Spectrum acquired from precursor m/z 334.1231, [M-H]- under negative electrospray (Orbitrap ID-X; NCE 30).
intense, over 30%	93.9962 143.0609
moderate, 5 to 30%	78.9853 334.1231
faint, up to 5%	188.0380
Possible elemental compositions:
C16H21N3O3S (0.0 ppm), C12H24ClF2NO5 (-2.2 ppm), C17H14FN7 (+2.7 ppm), C16H19ClFN5 (-2.8 ppm); 31 CHNOPSFCl formulas within 5 ppm
Based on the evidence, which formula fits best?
C16H21N3O3S
What's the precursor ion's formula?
C16H20N3O3S-
Major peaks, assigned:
143.0609 C9H7N2-, 93.9962 CH4NO2S-, 78.9853 CH3O2S-
Propose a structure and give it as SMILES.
CS(=O)(=O)NC1CC(Cn2ccnc2-c2ccccc2)CC1O
